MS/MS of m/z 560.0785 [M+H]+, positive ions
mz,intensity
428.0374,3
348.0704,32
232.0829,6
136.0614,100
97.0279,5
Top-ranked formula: C15H23N5O14P2. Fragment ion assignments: 348.0704 C10H15N5O7P+; 232.0829 C10H10N5O2+; 136.0614 C5H6N5+. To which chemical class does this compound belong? Nucleosides, nucleotides, and analogues > Purine nucleotides > Purine ribonucleotides. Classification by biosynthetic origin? Carbohydrates / Nucleosides. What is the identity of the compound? Adenosine 5'-diphosphoribose. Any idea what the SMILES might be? Nc1ncnc2c1ncn2C1OC(COP(=O)(O)OP(=O)(O)OCC(O)C(O)C(O)C=O)C(O)C1O. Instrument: Orbitrap ID-X. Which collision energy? NCE 20%.
